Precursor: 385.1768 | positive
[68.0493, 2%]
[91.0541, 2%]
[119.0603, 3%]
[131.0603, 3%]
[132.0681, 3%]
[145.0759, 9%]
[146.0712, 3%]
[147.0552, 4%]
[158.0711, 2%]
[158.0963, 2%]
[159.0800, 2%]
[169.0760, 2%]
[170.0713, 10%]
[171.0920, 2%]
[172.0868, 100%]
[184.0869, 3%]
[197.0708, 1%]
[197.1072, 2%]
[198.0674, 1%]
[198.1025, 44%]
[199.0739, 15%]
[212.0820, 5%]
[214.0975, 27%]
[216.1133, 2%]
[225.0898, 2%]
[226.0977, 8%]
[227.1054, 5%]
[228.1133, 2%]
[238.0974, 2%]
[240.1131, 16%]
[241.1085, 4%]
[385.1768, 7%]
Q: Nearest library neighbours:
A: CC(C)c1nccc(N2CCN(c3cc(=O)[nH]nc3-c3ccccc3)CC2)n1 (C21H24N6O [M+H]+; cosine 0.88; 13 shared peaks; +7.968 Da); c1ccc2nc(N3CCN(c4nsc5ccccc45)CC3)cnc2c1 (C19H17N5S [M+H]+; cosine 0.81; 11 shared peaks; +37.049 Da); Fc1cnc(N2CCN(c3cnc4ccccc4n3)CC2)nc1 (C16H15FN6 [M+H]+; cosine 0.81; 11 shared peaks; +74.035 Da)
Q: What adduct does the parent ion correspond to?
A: [M+H]+
Q: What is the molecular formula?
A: C22H20N6O
Q: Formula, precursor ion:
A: C22H21N6O+
Q: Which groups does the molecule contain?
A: benzene ring; piperazine
Q: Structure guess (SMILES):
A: O=c1cc(N2CCN(c3cnc4ccccc4n3)CC2)c(-c2ccccc2)n[nH]1
Q: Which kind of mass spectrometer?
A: Orbitrap ID-X
Q: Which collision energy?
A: NCE 45
